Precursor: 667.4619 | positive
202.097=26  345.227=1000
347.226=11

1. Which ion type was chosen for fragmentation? [2M+Na]+
2. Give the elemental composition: C17H30N4O2
3. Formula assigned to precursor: C34H60N8NaO4+
4. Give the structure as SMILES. C1CCC(COCC)CN1C(=O)NC(C)Cn1nc(C)cc1C
5. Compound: N-[1-(3,5-dimethyl-1H-pyrazol-1-yl)propan-2-yl]-3-(ethoxymethyl)piperidine-1-carboxamide
6. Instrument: Bruker timsTOF Pro 2
7. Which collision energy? stepped 20/40/60 eV
8. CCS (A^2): 263.1
